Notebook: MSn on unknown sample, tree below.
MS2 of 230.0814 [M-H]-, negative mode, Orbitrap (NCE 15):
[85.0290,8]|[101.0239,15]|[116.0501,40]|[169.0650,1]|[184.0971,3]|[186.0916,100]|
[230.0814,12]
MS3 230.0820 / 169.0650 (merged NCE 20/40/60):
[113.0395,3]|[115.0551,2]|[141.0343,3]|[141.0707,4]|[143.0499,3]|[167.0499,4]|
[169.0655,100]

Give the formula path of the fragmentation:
C13H12NO3-, minus CH3NO2 gives C12H9O-
- Which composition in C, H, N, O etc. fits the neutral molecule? C13H13NO3
- Elucidated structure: O=C(O)C1(C(=O)N2Cc3ccccc3C2)CC1
